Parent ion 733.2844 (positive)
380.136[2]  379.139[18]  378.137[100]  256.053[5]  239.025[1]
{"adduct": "[2M+Na]+", "neutral_mass": "355.1467", "formula": "C18H21N5OS", "precursor_ion": "C36H42N10NaO2S2+", "fragments": "378.137 C18H21N5NaOS+", "smiles": "Cc1c(C(C)NC(=O)NCc2nc(-c3ccccc3)cs2)cnn1C", "instrument": "Bruker timsTOF Pro 2", "collision_energy": "20/40/60 eV combined", "ccs": "256.1"}
